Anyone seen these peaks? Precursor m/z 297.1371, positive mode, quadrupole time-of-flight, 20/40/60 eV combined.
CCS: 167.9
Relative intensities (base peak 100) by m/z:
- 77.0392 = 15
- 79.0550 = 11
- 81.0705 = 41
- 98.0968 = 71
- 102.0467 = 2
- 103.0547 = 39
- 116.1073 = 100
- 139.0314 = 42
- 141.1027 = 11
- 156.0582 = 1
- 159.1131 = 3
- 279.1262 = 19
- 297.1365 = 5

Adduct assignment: [M+H]+
Mass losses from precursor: H2O (water) to 279.1262
Which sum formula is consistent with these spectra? C15H21ClN2O2
Translate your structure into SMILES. CC(NC(=O)NCC1CCCC1O)c1ccccc1Cl
